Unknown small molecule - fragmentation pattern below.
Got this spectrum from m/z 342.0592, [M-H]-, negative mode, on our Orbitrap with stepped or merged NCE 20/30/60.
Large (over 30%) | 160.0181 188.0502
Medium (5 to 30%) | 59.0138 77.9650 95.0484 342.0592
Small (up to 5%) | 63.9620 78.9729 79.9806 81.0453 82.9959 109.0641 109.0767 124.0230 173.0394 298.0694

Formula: C13H17N3O4S2
Smiles: CCn1cc(S(=O)(=O)NC(CC(=O)O)c2ccsc2)nc1C
